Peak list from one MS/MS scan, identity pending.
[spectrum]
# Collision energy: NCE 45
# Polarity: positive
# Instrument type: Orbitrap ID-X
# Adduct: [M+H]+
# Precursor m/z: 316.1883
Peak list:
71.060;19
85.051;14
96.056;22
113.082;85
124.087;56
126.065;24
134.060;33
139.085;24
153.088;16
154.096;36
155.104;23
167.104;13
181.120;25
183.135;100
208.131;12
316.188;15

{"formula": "C15H21N7O", "smiles": "c1cc(OC)ccc1C=NNc1nc(NCC)nc(NCC)n1"}
